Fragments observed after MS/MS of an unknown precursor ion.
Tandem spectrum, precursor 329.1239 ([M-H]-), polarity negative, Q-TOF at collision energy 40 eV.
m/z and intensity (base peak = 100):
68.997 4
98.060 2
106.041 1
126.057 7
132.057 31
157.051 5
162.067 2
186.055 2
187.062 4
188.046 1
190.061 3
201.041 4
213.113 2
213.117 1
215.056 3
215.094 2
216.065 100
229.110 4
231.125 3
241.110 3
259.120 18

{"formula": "C14H17F3N4O2", "smiles": "Cc1[nH]nc2ncc(C(=O)NC(C(C)C)C(O)C(F)(F)F)cc12"}
